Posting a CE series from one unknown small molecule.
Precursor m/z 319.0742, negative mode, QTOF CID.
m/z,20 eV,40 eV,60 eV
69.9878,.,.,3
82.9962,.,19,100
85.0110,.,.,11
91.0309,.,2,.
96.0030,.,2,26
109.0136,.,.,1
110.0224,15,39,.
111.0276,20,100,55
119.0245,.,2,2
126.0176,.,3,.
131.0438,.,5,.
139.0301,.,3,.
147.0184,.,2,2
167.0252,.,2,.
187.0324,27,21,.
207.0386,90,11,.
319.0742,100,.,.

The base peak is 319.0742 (C13H14F3N2O2S-) when the collision energy is low and 82.9962 (C4H3S-) when it is high.
{"adduct": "[M-H]-", "fragments": "207.0386 C7H6F3N2O2-, 187.0324 C7H5F2N2O2-, 111.0276 C6H7S-, 110.0224 C3H3F3N-, 82.9962 C4H3S-", "formula": "C13H15F3N2O2S", "smiles": "CCc1ccsc1C(=O)NC1CCN(CC(F)(F)F)C1=O", "name": "3-ethyl-N-[2-oxo-1-(2,2,2-trifluoroethyl)pyrrolidin-3-yl]thiophene-2-carboxamide"}
